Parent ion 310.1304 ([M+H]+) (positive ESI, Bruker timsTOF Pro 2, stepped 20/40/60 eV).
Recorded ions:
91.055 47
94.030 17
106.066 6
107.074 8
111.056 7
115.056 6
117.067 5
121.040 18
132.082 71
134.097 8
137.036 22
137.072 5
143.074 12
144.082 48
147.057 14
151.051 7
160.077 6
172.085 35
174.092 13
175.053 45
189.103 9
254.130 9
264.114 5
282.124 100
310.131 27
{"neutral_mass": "309.1226", "precursor_ion": "C16H16N5O2+", "fragments": "137.036 C6H5N2O2+; 121.040 C6H5N2O+; 91.055 C7H7+", "formula": "C16H15N5O2", "rdbe": "12", "groups": "amide, phenol, benzene ring, pyridine", "name": "N-(3-hydroxypyridin-2-yl)-5-methyl-1-(4-methylphenyl)-1H-1,2,3-triazole-4-carboxamide", "smiles": "Cc1ccc(-n2nnc(C(=O)Nc3ncccc3O)c2C)cc1"}
